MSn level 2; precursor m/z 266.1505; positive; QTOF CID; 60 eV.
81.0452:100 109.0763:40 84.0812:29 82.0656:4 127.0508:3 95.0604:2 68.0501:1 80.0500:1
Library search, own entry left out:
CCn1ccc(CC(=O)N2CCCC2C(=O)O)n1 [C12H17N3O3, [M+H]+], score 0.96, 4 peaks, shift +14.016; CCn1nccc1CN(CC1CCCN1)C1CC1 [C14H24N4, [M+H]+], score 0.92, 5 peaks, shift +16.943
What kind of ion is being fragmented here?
[M+H]+
Monoisotopic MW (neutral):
265.1426
Formulas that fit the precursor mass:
C10H20FN3O4 (-2.1 ppm), C13H19N3O3 (+2.2 ppm), C11H24NO4P (-4.0 ppm), C7H20N7O2P (+6.1 ppm), C13H19F4N (-8.1 ppm); 10 CHNOPSFCl formulas within 10 ppm
Which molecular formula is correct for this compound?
C13H19N3O3
Annotated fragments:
109.0763 C6H9N2+, 84.0812 C5H10N+, 82.0656 C5H8N+, 81.0452 C4H5N2+
Annotated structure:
CCn1cc(CC(=O)N2CCCCC2C(=O)O)cn1
